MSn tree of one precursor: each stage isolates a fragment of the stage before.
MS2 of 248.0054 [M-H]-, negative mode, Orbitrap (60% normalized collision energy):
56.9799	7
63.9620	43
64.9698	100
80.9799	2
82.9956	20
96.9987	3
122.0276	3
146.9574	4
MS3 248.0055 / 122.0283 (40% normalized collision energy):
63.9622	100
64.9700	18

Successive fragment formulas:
C8H10NO4S2-, minus C5H2O2S gives C3H8NO2S-
Question: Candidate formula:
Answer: C8H11NO4S2
Question: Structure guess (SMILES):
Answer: CCCNS(=O)(=O)c1csc(C(=O)O)c1
Question: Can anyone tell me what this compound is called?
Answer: 4-(propylsulfamoyl)thiophene-2-carboxylic acid
